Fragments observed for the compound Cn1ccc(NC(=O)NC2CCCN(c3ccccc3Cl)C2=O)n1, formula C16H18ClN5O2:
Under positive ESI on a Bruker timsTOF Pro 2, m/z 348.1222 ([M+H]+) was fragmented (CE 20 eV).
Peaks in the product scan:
strong (>30%): 124.051 [C5H6N3O+] 225.079 [C11H14ClN2O+]
medium (5-30%): 98.072 [C4H8N3+] 180.058 [C10H11ClN+] 251.058 [C12H12ClN2O2+] 348.123 [C16H19ClN5O2+]
weak (<5%): 207.069 [C11H12ClN2+]
